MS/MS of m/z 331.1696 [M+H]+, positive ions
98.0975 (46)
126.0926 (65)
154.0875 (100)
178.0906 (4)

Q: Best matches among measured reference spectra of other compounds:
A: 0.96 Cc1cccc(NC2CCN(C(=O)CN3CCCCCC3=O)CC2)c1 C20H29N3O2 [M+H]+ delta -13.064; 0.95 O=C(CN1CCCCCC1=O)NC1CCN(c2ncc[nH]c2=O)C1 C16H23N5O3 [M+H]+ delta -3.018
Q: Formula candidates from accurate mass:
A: C15H26N2O4S (+3.0 ppm), C13H23FN6OS (-4.5 ppm), C17H27ClO4 (+7.7 ppm); 47 CHNOPSFCl formulas within 10 ppm
Q: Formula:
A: C15H26N2O4S
Q: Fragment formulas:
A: 154.0875 C8H12NO2+, 126.0926 C7H12NO+, 98.0975 C6H12N+
Q: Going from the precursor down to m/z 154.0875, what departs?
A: C7H15NO2S
Q: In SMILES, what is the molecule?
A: C1CC(CS(C)(=O)=O)CN(C(=O)CN2CCCCCC2=O)C1
Q: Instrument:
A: Bruker timsTOF Pro 2
Q: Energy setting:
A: 20/40/60 eV combined
Q: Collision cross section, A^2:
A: 171.6
